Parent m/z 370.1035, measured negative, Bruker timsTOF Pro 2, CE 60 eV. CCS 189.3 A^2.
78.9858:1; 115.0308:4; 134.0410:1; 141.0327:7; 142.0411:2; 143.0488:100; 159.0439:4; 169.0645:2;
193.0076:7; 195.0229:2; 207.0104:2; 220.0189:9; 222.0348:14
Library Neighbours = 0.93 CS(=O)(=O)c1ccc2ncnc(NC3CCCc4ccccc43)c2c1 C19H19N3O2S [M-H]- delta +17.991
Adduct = [M-H]-
Formula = C19H18FN3O2S
Smiles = CS(=O)(=O)c1ccc2ncnc(NC3CCCc4cc(F)ccc43)c2c1
